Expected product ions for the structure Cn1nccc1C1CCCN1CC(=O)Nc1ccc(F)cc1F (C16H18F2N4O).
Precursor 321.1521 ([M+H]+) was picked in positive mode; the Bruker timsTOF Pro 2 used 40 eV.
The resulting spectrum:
high (above 30% of base peak): 135.0921 [C8H11N2+] 142.0467 [C7H6F2N+] 95.0611
mid (5-30%): 82.0659 [C5H8N+] 123.0923 94.0658 133.0764 [C8H9N2+] 182.0784
